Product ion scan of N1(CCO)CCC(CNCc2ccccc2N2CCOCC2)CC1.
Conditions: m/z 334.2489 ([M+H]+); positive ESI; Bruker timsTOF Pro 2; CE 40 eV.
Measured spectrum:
117.058	26
118.066	71
120.082	39
131.074	33
132.081	33
133.089	31
134.096	30
142.123	90
146.097	238
148.113	221
176.108	999
CCS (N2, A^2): 175.8
